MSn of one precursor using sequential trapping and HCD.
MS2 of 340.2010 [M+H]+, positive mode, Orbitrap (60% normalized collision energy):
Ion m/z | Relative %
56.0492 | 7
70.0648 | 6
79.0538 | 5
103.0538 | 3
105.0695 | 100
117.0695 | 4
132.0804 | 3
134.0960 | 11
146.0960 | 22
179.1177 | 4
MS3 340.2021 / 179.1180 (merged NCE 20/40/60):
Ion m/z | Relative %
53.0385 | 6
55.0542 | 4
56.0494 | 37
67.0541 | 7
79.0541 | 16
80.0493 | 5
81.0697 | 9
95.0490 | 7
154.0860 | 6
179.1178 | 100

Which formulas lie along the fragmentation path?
C20H26N3O2+, minus C10H11NO gives C10H15N2O+
1. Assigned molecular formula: C20H25N3O2
2. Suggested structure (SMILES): O=C1NCCCN(Cc2noc3c2CCCC3)C1Cc1ccccc1
